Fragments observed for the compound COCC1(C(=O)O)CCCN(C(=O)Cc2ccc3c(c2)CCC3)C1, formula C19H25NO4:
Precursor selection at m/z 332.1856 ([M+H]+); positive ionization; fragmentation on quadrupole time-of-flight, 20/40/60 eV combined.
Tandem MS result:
# m/z,RA
332.1860,100
131.0865,95
174.1135,73
96.0815,46
124.0766,40
156.1030,30
314.1762,29
128.1080,26
286.1812,26
91.0547,19
116.0628,13
254.1553,10
Ion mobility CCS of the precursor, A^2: 181.6
